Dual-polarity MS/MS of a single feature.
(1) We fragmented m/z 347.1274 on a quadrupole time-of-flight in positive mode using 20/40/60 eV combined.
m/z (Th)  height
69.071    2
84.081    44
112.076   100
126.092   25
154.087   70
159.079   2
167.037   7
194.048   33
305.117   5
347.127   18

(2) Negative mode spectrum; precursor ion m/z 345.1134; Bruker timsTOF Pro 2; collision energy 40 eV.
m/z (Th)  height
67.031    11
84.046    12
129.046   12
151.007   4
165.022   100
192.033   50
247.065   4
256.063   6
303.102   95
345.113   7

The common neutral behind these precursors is 346.1201 from 347.1274 as [M+H]+; 346.1207 from 345.1134 as [M-H]-.
Formula: C17H19ClN4O2
Fragments: from the [M-H]- precursor, 303.102 C15H16ClN4O-, 256.063 C14H11ClN3-, 192.033 C9H7ClN3-, 84.046 C4H6NO-, 67.031 C3H3N2-
Smiles: CC(=O)N1CCCC(C(=O)Nc2cccc(Cl)c2-n2cccn2)C1
